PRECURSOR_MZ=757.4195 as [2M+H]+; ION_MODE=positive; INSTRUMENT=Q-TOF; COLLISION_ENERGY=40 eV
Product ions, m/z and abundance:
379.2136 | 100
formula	C22H26N4O2
fragments	379.2136 C22H27N4O2+
